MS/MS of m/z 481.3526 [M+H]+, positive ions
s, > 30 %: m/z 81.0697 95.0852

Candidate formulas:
C28H48O6 (+0.5 ppm), C26H50F2O3S (+0.9 ppm), C21H46ClFN8O (-2.9 ppm); 26 CHNOPSFCl formulas within 5 ppm
Which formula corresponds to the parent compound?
C28H48O6
Structural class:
Lipids and lipid-like molecules > Steroids and steroid derivatives > Steroid lactones
How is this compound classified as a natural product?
Terpenoids; Steroids
Groups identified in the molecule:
lactone; alcohol
Molecular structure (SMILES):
CC(C)C(C)C(O)C(O)C(C)C1CCC2C3COC(=O)C4CC(O)C(O)CC4(C)C3CCC12C
Producer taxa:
Vicia faba, Catharanthus roseus, among others
MS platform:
Orbitrap ID-X
Which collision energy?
NCE 60%
